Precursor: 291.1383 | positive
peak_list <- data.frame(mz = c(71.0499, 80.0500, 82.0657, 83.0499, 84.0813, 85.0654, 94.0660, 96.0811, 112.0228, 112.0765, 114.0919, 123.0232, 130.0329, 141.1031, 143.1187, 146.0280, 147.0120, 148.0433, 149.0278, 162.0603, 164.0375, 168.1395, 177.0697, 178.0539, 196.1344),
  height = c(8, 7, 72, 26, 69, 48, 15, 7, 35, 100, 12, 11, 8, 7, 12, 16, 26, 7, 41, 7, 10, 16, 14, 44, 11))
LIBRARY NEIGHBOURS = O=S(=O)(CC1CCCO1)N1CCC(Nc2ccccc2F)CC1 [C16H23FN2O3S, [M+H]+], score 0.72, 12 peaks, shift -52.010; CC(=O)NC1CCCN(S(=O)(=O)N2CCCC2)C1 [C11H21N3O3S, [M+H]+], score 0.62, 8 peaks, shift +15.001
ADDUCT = [M+H]+
CANDIDATE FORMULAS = C12H20ClFN4O (+0.2 ppm), C12H22N2O4S (+3.4 ppm), C12H22F4OS (-5.9 ppm); 27 CHNOPSFCl formulas within 10 ppm
FORMULA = C12H22N2O4S
PRECURSOR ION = C12H23N2O4S+
NAME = N-methyl-1-[(oxolan-2-yl)methanesulfonyl]piperidine-4-carboxamide
SMILES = CNC(=O)C1CCN(S(=O)(=O)CC2CCCO2)CC1
INSTRUMENT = Bruker timsTOF Pro 2
COLLISION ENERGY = 40 eV
CCS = 159.8
